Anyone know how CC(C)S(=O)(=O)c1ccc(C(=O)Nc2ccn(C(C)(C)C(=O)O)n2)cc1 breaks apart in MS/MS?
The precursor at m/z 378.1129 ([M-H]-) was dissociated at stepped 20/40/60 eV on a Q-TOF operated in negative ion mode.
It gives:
m/z	height %	assignment
93.035	5
108.021	4	C4H2N3O-
108.058	3	C5H6N3-
183.048	3	C9H11O2S-
185.059	5
212.083	10	C12H10N3O-
226.055	95	C10H12NO3S-
228.078	14	C12H10N3O2-
270.162	100
276.045	8	C12H10N3O3S-
291.068	7
292.077	16	C13H14N3O3S-
378.114	98	C17H20N3O5S-
Ion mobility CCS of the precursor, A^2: 179.2
